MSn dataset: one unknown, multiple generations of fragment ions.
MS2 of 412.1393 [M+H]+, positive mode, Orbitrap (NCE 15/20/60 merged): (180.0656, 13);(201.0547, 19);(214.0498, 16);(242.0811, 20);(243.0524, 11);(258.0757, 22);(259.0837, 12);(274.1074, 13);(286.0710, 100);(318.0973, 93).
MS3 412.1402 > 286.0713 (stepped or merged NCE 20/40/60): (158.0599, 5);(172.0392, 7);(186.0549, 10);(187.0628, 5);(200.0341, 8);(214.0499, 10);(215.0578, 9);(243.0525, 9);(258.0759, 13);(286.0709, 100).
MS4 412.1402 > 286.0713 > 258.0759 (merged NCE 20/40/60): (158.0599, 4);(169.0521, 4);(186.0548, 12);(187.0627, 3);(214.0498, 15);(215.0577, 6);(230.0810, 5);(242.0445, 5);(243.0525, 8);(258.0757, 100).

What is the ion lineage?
C22H22NO7+ -(C7H10O2)-> C15H12NO5+ -(CO)-> C14H12NO4+
formula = C22H21NO7
class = Benzene and substituted derivatives / Anilides
smiles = COC(=O)c1cc(OC)c(OC)cc1NC(=O)c1ccoc1COc1ccccc1
